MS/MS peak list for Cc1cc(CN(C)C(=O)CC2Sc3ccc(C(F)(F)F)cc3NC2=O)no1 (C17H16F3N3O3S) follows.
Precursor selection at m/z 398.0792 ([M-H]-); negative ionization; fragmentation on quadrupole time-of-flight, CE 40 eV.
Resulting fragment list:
strong (>30%): 192.0098 [C7H5F3NS-] 201.9943 [C8H3F3NS-]
medium (5-30%): 82.0291 [C4H4NO-] 172.0037 [C7H4F2NS-] 181.9890 191.0018 217.9885 228.0103
weak (<5%): 125.0725 [C6H9N2O-] 244.0042 398.0790 [C17H15F3N3O3S-]
